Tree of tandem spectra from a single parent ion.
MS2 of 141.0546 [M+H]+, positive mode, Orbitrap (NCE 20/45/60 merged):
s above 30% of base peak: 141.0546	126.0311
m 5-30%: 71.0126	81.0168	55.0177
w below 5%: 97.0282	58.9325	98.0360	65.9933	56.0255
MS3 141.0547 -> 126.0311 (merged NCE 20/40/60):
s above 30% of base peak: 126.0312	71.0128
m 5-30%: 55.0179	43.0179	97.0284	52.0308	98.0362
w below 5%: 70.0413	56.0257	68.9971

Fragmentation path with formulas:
C7H9O3+ -(CH3)-> C6H6O3+
FORMULA: C7H8O3
CLASS: Pyrans / Pyranones and derivatives
SMILES: CCc1occc(=O)c1O
NAME: Ethyl maltol
